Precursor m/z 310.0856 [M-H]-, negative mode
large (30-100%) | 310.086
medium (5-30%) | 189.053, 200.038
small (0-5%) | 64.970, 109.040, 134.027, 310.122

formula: C13H17N3O4S
precursor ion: C13H16N3O4S-
name: 5-(5-CYCLOPROPYL-1,3,4-OXADIAZOL-2-YL)-N-(2-METHYLPROPYL)FURAN-2-SULFONAMIDE
smiles: CC(C)CNS(=O)(=O)c1ccc(-c2nnc(C3CC3)o2)o1
instrument: Orbitrap ID-X
collision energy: NCE 20
